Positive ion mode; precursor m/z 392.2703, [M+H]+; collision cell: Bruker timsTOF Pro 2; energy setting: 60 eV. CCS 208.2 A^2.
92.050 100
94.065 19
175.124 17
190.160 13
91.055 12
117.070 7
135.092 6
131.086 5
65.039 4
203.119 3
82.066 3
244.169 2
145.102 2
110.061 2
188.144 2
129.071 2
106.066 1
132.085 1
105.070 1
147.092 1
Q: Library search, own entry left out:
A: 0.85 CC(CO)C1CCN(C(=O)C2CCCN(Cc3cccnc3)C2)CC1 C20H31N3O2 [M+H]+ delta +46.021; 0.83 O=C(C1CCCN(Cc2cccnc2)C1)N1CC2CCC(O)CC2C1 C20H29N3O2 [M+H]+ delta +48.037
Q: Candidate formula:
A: C25H33N3O
Q: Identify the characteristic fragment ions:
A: 91.055 = benzyl/tropylium
Q: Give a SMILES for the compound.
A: O=C(C1CCCN(Cc2cccnc2)C1)N1CCC(CCc2ccccc2)CC1
Q: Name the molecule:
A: 3-({3-[4-(2-phenylethyl)piperidine-1-carbonyl]piperidin-1-yl}methyl)pyridine
